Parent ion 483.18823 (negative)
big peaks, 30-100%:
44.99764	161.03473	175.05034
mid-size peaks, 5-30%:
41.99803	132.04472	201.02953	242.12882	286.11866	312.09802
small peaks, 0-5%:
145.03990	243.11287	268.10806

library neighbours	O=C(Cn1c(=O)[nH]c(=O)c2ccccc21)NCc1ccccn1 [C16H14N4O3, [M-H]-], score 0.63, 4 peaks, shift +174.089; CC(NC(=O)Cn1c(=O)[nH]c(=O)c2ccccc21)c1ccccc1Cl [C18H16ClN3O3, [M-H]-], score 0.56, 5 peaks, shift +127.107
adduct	[M+HCOO]-
neutral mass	438.1903
formula	C23H26N4O5
fragments	312.09802 C16H14N3O4-, 286.11866 C15H16N3O3-, 268.10806 C15H14N3O2-, 242.12882 C14H16N3O-, 41.99803 CNO-
diagnostic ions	41.99803 = cyanate
smiles	O=C(CCn1c(=O)c2ccccc2n(CC(=O)NC2CCCC2)c1=O)NCc1ccco1
instrument	Orbitrap ID-X
collision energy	NCE 60
